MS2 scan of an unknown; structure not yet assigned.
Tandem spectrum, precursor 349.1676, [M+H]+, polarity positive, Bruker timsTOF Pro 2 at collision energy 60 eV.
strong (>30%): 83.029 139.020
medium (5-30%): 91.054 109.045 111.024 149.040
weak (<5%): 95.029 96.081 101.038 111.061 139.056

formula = C17H21FN4O3
smiles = CCOc1c(F)cccc1C(=O)N1CCCC(O)(Cn2ccnn2)C1
